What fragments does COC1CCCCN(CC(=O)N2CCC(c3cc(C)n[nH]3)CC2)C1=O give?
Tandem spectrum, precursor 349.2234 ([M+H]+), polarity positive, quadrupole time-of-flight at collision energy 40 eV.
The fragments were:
96.081 : 7 "C6H10N+"; 98.097 : 36 "C6H12N+"; 109.077 : 2 "C6H9N2+"; 128.108 : 88 "C7H14NO+"; 149.108 : 4 "C9H13N2+"; 156.103 : 32 "C8H14NO2+"; 164.119 : 14 "C9H14N3+"; 166.135 : 100 "C9H16N3+"; 184.098 : 17 "C9H14NO3+"
